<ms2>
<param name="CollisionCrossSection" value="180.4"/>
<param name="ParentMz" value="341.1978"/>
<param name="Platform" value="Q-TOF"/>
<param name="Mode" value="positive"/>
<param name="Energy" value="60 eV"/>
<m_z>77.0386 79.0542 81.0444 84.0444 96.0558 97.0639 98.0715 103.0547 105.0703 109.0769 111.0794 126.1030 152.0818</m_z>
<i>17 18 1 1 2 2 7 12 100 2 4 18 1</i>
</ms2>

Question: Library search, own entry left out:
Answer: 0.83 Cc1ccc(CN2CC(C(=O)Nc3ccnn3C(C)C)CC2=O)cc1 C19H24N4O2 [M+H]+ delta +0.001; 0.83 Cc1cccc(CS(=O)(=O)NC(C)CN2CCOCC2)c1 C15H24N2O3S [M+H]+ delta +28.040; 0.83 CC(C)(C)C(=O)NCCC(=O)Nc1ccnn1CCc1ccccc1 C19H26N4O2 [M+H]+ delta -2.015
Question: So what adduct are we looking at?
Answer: [M+H]+
Question: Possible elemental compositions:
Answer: C14H27F3N4S (-1.0 ppm), C19H24N4O2 (+1.8 ppm), C17H29N2O3P (-3.1 ppm), C14H22F2N8 (-8.9 ppm), C17H23F3N4 (+8.9 ppm); 37 CHNOPSFCl formulas within 10 ppm
Question: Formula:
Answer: C19H24N4O2
Question: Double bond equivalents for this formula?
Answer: 10
Question: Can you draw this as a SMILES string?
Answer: CCc1cc(NC(=O)C2CCC(=O)N2Cc2ccc(C)cc2)n(C)n1
